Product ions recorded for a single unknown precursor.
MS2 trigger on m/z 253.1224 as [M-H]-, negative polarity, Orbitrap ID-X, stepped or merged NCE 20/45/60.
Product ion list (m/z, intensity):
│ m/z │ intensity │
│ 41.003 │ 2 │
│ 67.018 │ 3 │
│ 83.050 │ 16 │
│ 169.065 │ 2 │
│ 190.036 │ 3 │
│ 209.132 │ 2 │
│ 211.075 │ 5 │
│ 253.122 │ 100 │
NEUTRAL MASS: 254.1307
PRECURSOR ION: C17H17O2-
FRAGMENTS: 211.075 C14H11O2-; 83.050 C5H7O-
NEUTRAL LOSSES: C3H6 (propene) to 211.075
FORMULA: C17H18O2
RDBE: 9
CLASS: Phenylpropanoids and polyketides > Stilbenes
NP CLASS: Shikimates and Phenylpropanoids > Stilbenoids
GROUPS: phenol; benzene ring
SMILES: CC(C)c1c(O)cc(C=Cc2ccccc2)cc1O
NAME: Benvitimod
REPORTED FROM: Photorhabdus luminescens
